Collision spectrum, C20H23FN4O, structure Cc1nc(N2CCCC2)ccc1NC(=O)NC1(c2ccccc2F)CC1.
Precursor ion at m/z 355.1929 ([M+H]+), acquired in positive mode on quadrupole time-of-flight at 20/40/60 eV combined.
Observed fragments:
105.0452 26 C6H5N2+
133.0401 61 C7H5N2O+
150.0668 21 C7H8N3O+
162.0668 317 C8H8N3O+
178.1341 29 C10H16N3+
202.0981 226 C11H12N3O+
204.1138 999 C11H14N3O+
355.1937 606 C20H24FN4O+
